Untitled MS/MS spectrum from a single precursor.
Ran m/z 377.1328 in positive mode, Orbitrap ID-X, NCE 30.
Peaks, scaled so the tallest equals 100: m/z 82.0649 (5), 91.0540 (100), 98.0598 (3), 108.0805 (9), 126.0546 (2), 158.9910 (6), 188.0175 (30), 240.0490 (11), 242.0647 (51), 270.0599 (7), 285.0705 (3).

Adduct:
[M+H]+
Interpret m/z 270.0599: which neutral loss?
C7H9N
Top-ranked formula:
C19H21FN2O3S
Structural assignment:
O=C(NCc1ccccc1)C1CCN(S(=O)(=O)c2ccccc2F)CC1
